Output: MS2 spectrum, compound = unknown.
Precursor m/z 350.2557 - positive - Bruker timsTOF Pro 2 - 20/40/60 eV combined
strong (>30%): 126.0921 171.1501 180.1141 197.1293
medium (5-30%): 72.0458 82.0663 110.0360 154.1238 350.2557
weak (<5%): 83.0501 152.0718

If [M+H]+ is correct, the neutral compound is 350.2557 - 1.0073 = 349.2484 Da.
With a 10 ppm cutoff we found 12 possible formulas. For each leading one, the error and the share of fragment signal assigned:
C15H32FN5O3 -1.4 ppm, 100%
C18H31N5O2 +1.9 ppm, 100%
C16H36N3O3P -2.9 ppm, 99%
Equal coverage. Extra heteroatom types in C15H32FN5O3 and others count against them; C18H31N5O2 stands (+1.9 ppm, RDBE 6).
Here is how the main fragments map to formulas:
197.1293 C10H17N2O2+, loss of C8H15N3
180.1141 C9H14N3O+, loss of C9H18N2O
171.1501 C9H19N2O+, loss of C9H13N3O
126.0921 C7H12NO+, loss of C11H20N4O
82.0663 C5H8N+, loss of C13H24N4O2
Portions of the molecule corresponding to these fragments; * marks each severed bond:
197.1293 *C(=O)N1CCC(CC(=O)N(C)C)CC1
180.1141 *C(=O)Nc1ccn(CCC(C)C)n1
171.1501 *N1CCC(CC(=O)N(C)C)CC1
82.0663 *C1CCN(*)CC1
Hence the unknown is CC(C)CCn1ccc(NC(=O)N2CCC(CC(=O)N(C)C)CC2)n1, corresponding to C18H31N5O2.
